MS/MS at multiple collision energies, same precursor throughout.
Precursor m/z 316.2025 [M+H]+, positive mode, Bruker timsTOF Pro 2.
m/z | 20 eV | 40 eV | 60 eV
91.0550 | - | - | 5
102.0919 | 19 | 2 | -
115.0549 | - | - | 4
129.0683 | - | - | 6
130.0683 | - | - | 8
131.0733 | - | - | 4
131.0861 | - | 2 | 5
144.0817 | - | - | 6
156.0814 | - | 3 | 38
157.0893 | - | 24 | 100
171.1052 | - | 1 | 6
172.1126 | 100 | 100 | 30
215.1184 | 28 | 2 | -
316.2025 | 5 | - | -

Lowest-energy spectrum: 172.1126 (C12H14N+) on top. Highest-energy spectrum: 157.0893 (C11H11N+) on top.
Which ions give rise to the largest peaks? 215.1184 C13H15N2O+, 172.1126 C12H14N+, 157.0893 C11H11N+, 156.0814 C11H10N+, 102.0919 C5H12NO+. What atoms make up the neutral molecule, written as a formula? C18H25N3O2. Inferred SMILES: Cc1ccc2c(CCNC(=O)NC3CCOCC3)cn(C)c2c1. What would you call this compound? 3-[2-(1,6-dimethyl-1H-indol-3-yl)ethyl]-1-(oxan-4-yl)urea.
